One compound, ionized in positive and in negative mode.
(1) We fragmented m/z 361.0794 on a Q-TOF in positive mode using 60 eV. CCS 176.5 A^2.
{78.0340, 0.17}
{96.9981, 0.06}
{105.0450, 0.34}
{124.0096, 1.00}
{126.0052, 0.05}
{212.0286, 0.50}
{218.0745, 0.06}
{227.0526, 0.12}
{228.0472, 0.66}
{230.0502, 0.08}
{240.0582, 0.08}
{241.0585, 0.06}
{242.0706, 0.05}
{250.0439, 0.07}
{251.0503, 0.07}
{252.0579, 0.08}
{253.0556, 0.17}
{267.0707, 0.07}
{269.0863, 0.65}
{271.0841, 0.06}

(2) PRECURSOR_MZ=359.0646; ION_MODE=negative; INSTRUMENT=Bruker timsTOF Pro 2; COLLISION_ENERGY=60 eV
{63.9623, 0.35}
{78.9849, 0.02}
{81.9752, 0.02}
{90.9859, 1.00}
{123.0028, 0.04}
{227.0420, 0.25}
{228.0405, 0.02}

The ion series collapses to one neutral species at 360.0721 from 361.0794 as [M+H]+, 360.0719 from 359.0646 as [M-H]-.
Question: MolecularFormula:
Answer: C16H16N4O2S2
Question: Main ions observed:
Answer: from the [M+H]+ precursor, 269.0863 C14H13N4S+; 253.0556 C13H9N4S+; 240.0582 C13H10N3S+; 212.0286 C11H6N3S+; 78.0340 C5H4N+
Question: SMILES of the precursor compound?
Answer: O=S1(=O)CCCC1CNc1nc(-c2ccccn2)nc2sccc12
